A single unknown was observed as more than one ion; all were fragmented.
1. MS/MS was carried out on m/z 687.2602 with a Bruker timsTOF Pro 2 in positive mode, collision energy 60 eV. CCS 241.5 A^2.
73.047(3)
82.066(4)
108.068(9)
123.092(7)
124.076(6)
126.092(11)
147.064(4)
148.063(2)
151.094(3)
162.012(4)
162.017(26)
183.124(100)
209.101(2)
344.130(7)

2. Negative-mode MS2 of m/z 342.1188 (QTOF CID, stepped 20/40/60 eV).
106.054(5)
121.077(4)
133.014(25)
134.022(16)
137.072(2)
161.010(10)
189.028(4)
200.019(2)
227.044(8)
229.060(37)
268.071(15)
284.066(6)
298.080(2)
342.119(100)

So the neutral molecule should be 343.1265 from 687.2602 as [2M+H]+, 343.1261 from 342.1188 as [M-H]-.
formula: C14H16F3N5O2
fragments: from the [2M+H]+ precursor, 183.124 C8H15N4O+; 123.092 C7H11N2+; 82.066 C5H8N+
smiles: COC1CN(C(=O)c2c[nH]c(C(F)(F)F)c2)CC1c1cn(C)nn1
name: 4-[(3S,4S)-4-methoxy-1-[5-(trifluoromethyl)-1H-pyrrole-3-carbonyl]pyrrolidin-3-yl]-1-methyl-1H-1,2,3-triazole
